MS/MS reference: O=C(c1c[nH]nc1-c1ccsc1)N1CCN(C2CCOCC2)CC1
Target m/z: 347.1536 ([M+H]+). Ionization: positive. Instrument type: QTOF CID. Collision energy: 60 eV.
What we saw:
134.0077=100% 136.9666=11% 145.0879=8% 177.0123=37% 197.1804=10% 212.0994=3% 240.1019=3%
